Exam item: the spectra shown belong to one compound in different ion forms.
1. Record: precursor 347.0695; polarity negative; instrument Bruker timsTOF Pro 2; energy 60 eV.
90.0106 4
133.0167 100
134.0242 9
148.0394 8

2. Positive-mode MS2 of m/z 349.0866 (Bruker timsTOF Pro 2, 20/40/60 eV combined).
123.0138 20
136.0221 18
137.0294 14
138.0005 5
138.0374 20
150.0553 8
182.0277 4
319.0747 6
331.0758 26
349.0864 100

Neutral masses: 348.0768 from 347.0695 as [M-H]-; 348.0793 from 349.0866 as [M+H]+.
{"formula": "C16H16N2O5S", "fragments": "from the [M+H]+ precursor, 331.0758 C16H15N2O4S+, 138.0374 C7H8NS+, 137.0294 C7H7NS+, 136.0221 C7H6NS+, 123.0138 C6H5NS+", "smiles": "COc1cc(C(=O)O)ccc1NC(=O)c1cnc(C2CCCO2)s1"}
